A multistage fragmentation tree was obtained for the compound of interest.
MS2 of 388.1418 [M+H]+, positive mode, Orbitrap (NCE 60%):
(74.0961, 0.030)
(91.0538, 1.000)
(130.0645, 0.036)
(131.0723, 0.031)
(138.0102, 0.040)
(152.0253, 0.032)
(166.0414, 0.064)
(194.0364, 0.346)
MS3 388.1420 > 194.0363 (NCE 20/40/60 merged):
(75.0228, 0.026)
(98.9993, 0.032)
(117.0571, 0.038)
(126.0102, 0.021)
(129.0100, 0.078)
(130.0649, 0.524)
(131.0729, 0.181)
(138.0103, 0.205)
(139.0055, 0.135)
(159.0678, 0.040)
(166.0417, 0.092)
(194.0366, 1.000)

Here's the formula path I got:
C20H23ClN3O3+ -(C10H14N2O2)-> C10H9ClNO+
- What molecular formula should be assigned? C20H22ClN3O3
- Give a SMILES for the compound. O=C(NC1CC(=O)N(c2ccc(Cl)cc2)C1)N(CCO)Cc1ccccc1
